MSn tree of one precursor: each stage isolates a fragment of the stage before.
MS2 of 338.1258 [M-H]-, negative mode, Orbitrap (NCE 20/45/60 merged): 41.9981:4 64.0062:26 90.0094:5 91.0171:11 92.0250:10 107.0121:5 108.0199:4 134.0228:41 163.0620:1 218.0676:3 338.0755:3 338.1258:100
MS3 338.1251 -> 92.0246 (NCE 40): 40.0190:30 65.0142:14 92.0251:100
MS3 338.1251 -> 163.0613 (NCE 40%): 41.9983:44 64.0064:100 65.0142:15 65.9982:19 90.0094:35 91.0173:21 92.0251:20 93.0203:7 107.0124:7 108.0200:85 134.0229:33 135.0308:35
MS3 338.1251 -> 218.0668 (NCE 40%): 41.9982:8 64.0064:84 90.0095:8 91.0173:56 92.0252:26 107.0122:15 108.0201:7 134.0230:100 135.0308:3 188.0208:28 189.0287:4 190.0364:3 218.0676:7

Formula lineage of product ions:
C17H16N5O3- -(C10H9NO2)-> C7H7N4O-
C17H16N5O3- -(C8H8O)-> C9H8N5O2-
Suggest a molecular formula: C17H17N5O3. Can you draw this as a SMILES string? CCOc1nccn2c(CNC(=O)c3ccc(C(C)=O)cc3)nnc12.
